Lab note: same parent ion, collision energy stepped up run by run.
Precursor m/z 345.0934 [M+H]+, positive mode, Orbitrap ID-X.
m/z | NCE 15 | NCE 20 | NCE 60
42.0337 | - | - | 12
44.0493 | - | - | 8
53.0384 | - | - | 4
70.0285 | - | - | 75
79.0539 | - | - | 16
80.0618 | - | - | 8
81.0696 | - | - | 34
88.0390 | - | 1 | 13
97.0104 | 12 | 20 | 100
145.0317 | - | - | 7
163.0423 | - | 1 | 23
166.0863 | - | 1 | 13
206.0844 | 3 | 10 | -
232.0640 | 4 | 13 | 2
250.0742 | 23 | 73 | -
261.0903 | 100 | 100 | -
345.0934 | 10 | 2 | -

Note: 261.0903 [C10H17N2O4S+] is the top peak at low CE, replaced by 97.0104 [C5H5S+] once the energy is high.
fragments: 261.0903 C10H17N2O4S+, 232.0640 C9H14NO4S+, 206.0844 C8H16NO3S+, 166.0863 C9H12NO2+, 163.0423 C6H11O3S+, 97.0104 C5H5S+, 88.0390 C3H6NO2+, 81.0696 C6H9+
formula: C14H20N2O4S2
smiles: O=C(NCc1cccs1)N1CCOC2(CCS(=O)(=O)CC2)C1
